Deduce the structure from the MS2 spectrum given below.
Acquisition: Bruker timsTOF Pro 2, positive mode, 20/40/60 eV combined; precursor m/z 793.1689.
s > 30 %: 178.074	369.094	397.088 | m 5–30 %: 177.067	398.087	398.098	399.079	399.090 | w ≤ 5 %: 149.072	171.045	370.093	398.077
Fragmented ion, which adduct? [2M+H]+. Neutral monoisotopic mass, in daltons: 396.0791. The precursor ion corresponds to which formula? C34H35F2N4O12S2+. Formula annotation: C17H17FN2O6S. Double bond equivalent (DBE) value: 10. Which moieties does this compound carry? lactam, methoxy, aniline nitrogen, sulfonamide, benzene ring, aryl fluoride. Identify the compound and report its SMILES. O=C1Nc2cc(NS(=O)(=O)c3cc(OC)c(OC)cc3F)ccc2OC1C.
